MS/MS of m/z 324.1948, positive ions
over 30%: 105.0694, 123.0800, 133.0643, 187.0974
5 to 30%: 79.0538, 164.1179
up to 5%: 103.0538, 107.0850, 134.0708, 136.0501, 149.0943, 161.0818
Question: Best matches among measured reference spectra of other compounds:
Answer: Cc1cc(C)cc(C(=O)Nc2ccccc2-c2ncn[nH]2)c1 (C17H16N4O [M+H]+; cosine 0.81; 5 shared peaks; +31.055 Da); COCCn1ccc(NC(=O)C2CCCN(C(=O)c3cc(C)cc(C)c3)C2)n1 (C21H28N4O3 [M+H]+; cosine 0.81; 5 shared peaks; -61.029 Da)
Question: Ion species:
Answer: [M+H]+
Question: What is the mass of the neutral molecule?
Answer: 323.1885
Question: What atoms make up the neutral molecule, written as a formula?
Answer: C21H25NO2
Question: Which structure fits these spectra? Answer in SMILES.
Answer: C1(CNC(=O)c2cc(C)cc(C)c2)(c2ccccc2)CCOCC1
Question: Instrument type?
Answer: Orbitrap ID-X
Question: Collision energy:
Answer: NCE 60%
